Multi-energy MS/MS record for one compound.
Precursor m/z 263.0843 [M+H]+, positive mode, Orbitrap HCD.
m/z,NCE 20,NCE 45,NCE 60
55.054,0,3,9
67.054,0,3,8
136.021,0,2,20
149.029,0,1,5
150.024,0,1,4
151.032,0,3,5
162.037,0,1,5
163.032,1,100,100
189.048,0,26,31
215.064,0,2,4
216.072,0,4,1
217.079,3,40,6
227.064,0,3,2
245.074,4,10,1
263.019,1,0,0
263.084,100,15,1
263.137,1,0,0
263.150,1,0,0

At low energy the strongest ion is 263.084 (C13H15N2O2S+), but at high energy 163.032 (C8H7N2S+) outgrows it.
{"formula": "C13H14N2O2S", "smiles": "O=C(O)C1CCN(c2nc3ccccc3s2)CC1"}
